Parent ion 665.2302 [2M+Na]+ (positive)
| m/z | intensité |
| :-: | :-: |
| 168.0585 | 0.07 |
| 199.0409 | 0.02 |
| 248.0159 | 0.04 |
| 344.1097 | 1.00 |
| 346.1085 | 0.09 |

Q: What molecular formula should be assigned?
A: C17H20FNO2S
Q: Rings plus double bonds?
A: 8
Q: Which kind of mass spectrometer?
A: Bruker timsTOF Pro 2
Q: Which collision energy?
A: 40 eV
Q: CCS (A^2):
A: 252.2
